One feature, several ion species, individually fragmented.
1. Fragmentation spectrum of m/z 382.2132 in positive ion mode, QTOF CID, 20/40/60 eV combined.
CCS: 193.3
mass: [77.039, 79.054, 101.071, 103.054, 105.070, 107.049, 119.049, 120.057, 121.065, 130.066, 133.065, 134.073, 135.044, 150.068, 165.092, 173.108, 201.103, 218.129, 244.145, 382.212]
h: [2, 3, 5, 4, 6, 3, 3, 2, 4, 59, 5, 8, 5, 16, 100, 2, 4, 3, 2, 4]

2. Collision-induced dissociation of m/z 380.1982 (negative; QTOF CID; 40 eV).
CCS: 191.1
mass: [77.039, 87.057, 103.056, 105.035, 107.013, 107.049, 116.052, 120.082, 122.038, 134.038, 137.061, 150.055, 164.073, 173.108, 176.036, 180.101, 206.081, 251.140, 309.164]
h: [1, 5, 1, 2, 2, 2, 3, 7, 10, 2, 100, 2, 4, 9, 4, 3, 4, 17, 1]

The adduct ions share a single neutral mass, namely 381.2059 from 382.2132 as [M+H]+; 381.2055 from 380.1982 as [M-H]-.
- What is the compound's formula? C22H27N3O3
- Fragment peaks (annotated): from the [M-H]- precursor, 251.140 C13H19N2O3-; 173.108 C11H13N2-; 137.061 C8H9O2-; 120.082 C8H10N-; 87.057 C3H7N2O-
- SMILES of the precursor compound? CCN(Cc1ccc2[nH]ccc2c1)C(=O)NC(C)c1ccc(OC)c(OC)c1
- Common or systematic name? 1-[1-(3,4-dimethoxyphenyl)ethyl]-3-ethyl-3-[(1H-indol-5-yl)methyl]urea
